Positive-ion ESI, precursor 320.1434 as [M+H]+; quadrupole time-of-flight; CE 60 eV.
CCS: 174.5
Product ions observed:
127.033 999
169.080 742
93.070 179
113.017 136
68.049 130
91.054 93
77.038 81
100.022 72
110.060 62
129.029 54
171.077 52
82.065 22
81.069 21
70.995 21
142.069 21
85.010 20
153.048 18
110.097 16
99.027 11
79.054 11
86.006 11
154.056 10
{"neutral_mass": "319.1354", "precursor_ion": "C16H22N3O2S+", "fragments": "169.080 C8H13N2S+; 127.033 C5H7N2S+; 113.017 C4H5N2S+; 110.060 C6H8NO+; 68.049 C4H6N+", "formula": "C16H21N3O2S", "rdbe": "8", "groups": "amide; thiazole", "smiles": "Cc1noc(C)c1CCC(=O)Nc1nc2c(s1)CC(C)CC2", "name": "3-(3,5-dimethyl-1,2-oxazol-4-yl)-N-(6-methyl-4,5,6,7-tetrahydro-1,3-benzothiazol-2-yl)propanamide"}
